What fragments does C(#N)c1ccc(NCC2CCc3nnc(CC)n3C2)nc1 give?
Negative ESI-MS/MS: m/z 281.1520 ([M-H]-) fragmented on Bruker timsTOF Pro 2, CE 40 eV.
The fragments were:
109.065 <1.00> C5H7N3-, 150.104 <0.65> C8H12N3-, 118.041 <0.48> C6H4N3-, 91.030 <0.12> C5H3N2-, 95.049 <0.08> C4H5N3-, 281.154 <0.06> C15H17N6-, 122.071 <0.04> C6H8N3-, 135.080 <0.04> C7H9N3-
CCS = 173.3
